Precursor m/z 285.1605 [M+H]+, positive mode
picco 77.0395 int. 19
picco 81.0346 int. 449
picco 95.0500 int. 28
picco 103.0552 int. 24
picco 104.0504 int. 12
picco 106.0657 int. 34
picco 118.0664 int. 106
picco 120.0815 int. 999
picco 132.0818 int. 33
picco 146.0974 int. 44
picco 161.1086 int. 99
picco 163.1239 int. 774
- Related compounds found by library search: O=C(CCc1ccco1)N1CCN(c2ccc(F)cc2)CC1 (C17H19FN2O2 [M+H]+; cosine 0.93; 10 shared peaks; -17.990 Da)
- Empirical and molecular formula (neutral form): C17H20N2O2
- Precursor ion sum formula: C17H21N2O2+
- Fragmentation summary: 163.1239 C10H15N2+, 161.1086 C10H13N2+, 146.0974 C10H12N+, 132.0818 C9H10N+, 120.0815 C8H10N+, 118.0664 C8H8N+, 106.0657 C7H8N+, 81.0346 C5H5O+
- Hydrogen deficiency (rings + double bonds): 9
- SMILES: O=C(CCc1ccco1)N1CCN(c2ccccc2)CC1
- Exam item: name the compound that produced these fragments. 3-(furan-2-yl)-1-(4-phenylpiperazin-1-yl)propan-1-one
- Instrument: Bruker timsTOF Pro 2
- CE: 40 eV
- CCS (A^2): 162.8
